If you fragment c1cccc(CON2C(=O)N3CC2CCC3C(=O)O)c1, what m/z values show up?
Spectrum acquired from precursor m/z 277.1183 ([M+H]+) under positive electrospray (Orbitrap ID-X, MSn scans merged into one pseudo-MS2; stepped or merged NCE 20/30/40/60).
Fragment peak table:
|mz|intensity|ion|
|---|---|---|
|91.0541|100|C7H7+|
|65.0385|45|C5H5+|
|80.0492|17|C5H6N+|
|125.0707|14|C6H9N2O+|
|82.0649|10|C5H8N+|
|277.1185|10|C14H17N2O4+|
|95.0487|9|C6H7O+|
|55.0540|9|C4H7+|
|170.0686|9|C7H10N2O3+|
